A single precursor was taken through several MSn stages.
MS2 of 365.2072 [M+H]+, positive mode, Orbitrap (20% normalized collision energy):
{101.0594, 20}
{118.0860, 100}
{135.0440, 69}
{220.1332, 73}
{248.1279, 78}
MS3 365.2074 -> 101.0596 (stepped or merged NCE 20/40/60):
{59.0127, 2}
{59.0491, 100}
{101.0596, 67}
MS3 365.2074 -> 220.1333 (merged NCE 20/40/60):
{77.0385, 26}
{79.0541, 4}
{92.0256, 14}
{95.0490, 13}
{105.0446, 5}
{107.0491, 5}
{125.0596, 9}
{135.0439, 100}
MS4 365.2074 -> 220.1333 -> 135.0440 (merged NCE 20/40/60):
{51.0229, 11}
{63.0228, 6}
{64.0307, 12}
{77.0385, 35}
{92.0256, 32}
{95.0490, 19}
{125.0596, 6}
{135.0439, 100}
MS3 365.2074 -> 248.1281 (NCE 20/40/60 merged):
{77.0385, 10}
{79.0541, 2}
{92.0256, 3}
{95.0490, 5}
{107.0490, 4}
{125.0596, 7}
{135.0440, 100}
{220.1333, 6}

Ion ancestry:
C19H29N2O5+ -(C14H20N2O3)-> C5H9O2+
C19H29N2O5+ -(C6H11NO3)-> C13H18NO2+ -(C5H11N)-> C8H7O2+
C19H29N2O5+ -(C5H11NO2)-> C14H18NO3+
1. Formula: C19H28N2O5
2. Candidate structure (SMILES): COC(=O)CCCNC(=O)C(CC(C)C)NC(=O)c1ccc(OC)cc1
